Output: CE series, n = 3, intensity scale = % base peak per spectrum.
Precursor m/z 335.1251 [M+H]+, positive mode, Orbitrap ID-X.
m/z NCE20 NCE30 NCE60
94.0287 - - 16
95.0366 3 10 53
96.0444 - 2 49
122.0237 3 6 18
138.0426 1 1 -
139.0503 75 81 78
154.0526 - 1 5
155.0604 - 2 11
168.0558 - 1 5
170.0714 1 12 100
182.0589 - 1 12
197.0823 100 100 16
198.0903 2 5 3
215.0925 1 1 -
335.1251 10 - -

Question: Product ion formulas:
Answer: 197.0823 C11H9N4+; 139.0503 C6H7N2O2+; 122.0237 C6H4NO2+; 96.0444 C5H6NO+; 95.0366 C5H5NO+; 94.0287 C5H4NO+
Question: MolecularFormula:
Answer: C17H14N6O2
Question: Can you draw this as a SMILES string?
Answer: Cn1nc(-c2ccccc2)c2c(NC(=O)c3cncc(O)c3)[nH]nc21
